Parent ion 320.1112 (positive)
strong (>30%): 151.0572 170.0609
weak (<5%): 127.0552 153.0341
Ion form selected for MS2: [M+H]+
Molecular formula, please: C17H18FNO2S
Tentative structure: COc1ccc(C(=O)NC2(c3cccs3)CCCC2)cc1F
MS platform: Orbitrap ID-X
Which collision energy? 20% (normalized)
